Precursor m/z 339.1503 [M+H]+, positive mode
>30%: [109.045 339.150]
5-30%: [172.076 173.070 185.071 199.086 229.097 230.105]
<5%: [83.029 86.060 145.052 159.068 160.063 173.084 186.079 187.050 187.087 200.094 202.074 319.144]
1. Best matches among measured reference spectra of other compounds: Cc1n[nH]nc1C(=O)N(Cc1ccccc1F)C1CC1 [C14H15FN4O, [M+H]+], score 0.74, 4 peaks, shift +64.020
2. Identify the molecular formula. C20H19FN2O2
3. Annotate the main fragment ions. 230.105 C13H14N2O2+, 199.086 C12H11N2O+, 109.045 C7H6F+
4. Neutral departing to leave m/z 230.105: C7H6F
5. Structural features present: benzene ring, pyridine, morpholine, aryl fluoride
6. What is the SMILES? Fc1ccc(COc2cccc3ccc(N4CCOCC4)nc23)cc1
7. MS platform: Orbitrap ID-X
8. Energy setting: merged NCE 20/30/60
